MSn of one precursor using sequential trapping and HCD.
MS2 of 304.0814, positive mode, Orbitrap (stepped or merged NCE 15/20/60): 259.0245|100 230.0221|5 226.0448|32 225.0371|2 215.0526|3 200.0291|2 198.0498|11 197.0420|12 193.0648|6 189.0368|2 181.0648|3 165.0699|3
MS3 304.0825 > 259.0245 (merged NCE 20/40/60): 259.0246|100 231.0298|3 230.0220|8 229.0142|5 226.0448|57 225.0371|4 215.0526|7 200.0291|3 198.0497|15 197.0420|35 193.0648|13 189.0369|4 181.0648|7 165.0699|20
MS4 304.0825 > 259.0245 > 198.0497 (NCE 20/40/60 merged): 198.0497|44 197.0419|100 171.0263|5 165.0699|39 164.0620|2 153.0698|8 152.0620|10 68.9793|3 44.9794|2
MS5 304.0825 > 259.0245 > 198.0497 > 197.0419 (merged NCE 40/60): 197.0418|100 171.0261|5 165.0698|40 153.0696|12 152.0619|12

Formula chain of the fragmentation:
C16H18NOS2+ -(C2H7N)-> C14H11OS2+ -(CHOS)-> C13H10S+ -(H)-> C13H9S+
ADDUCT: [M+H]+
FORMULA: C16H17NOS2
SMILES: Cc1sc(CN(C)C)c2c1C(=O)c1ccccc1CS2
